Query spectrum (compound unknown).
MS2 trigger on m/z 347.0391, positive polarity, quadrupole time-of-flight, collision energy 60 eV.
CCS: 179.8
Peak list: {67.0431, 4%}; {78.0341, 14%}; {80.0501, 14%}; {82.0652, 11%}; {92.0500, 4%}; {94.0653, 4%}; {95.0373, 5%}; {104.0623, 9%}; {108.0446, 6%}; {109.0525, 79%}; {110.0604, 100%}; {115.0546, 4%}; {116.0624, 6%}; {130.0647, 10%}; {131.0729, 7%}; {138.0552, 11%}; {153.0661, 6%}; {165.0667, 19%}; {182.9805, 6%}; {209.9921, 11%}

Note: [M+H]+ assumed; M = 347.0391 - 1.0073 = 346.0318 Da.
The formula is C16H15BrN2O2 (+0.4 ppm, RDBE 10).
Assigned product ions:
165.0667 C8H9N2O2+, loss of C8H7Br
110.0604 C6H8NO+, loss of C10H8BrNO
109.0525 C6H7NO+, loss of C10H9BrNO
80.0501 C5H6N+, loss of C11H10BrNO2
78.0341 C5H4N+, loss of C11H12BrNO2
Proposed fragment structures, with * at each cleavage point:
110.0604 *c1ccn(C)c(=O)c1
109.0525 *c1ccn(C)c(=O)c1
Which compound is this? 4-(6-bromo-1,2,3,4-tetrahydroisoquinoline-2-carbonyl)-1-methyl-1,2-dihydropyridin-2-one, C16H15BrN2O2, SMILES Cn1ccc(C(=O)N2CCc3cc(Br)ccc3C2)cc1=O.
